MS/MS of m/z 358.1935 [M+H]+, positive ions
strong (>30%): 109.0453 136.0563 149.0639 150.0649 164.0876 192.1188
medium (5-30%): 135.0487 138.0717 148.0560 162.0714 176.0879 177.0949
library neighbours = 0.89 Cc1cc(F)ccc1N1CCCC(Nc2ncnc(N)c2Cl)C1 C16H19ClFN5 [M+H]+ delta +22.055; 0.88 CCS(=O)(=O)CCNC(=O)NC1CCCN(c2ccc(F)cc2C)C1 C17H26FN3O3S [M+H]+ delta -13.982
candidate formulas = C14H30Cl2FN5 (0.0 ppm), C20H24FN3O2 (+2.7 ppm), C11H28ClN7O4 (-8.1 ppm), C18H32NO2PS (-8.2 ppm), C10H28FN9S2 (-8.6 ppm); 46 CHNOPSFCl formulas within 10 ppm
formula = C20H24FN3O2
precursor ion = C20H25FN3O2+
fragments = 192.1188 C12H15FN+, 164.0876 C10H11FN+, 149.0639 C9H8FN+, 136.0563 C8H7FN+, 109.0453 C7H6F+
diagnostic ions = 109.0453 = fluorobenzyl
smiles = Cc1cc(F)ccc1N1CCCC(NC(=O)c2noc3c2CCCC3)C1
instrument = Bruker timsTOF Pro 2
collision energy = 60 eV
ccs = 187.3
